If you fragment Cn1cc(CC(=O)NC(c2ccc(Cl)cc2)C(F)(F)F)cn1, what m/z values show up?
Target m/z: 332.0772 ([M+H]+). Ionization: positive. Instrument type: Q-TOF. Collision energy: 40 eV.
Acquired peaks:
INTENSE	193.003 [C8H5ClF3+] / 143.006
MODERATE	95.061
FAINT	332.078 [C14H14ClF3N3O+]
